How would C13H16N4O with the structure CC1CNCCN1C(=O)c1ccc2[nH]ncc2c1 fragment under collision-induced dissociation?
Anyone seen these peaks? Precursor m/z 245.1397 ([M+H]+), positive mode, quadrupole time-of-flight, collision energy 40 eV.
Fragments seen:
• 145.0404 100 <C8H5N2O+>
• 117.0452 73 <C7H5N2+>
• 90.0343 21
CCS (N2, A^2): 158.1
